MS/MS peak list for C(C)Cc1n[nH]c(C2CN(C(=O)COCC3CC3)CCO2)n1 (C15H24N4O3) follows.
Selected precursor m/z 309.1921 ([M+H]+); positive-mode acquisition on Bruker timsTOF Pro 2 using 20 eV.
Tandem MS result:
# M/Z;Int.;Ion
102.0553;37;C4H8NO2+
138.1031;48;C7H12N3+
144.0666;25;C6H10NO3+
156.1030;45;C8H14NO2+
192.1500;32;
197.1403;94;C9H17N4O+
208.1444;23;
209.1401;72;C10H17N4O+
237.1347;89;C11H17N4O2+
238.1551;25;
251.1870;124;C13H23N4O+
255.1456;908;C11H19N4O3+
291.1824;49;C15H23N4O2+
309.1928;999;C15H25N4O3+
CCS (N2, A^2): 171.8
